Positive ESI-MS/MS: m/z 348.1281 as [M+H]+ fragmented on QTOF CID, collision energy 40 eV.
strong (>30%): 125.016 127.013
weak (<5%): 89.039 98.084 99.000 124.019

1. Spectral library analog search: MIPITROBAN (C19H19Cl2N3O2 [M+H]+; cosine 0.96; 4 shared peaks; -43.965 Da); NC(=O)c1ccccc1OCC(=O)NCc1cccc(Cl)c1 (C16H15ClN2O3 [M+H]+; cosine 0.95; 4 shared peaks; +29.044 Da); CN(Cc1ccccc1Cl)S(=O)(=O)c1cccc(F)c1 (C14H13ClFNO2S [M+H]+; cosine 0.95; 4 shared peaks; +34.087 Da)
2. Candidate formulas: C18H19ClFN3O (+2.2 ppm), C10H23ClFN5O3S (+4.1 ppm), C11H15F6N5O (+7.9 ppm), C15H19F2NO6 (+8.0 ppm), C9H20F3N7S2 (+9.9 ppm); 70 CHNOPSFCl formulas within 10 ppm
3. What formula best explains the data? C18H19ClFN3O
4. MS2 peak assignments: 125.016 C7H6Cl+
5. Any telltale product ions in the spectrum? 125.016 = chlorobenzyl
6. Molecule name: 1-[(4-chlorophenyl)methyl]-4-(3-fluoropyridine-4-carbonyl)-1,4-diazepane
7. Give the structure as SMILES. O=C(c1ccncc1F)N1CCCN(Cc2ccc(Cl)cc2)CC1
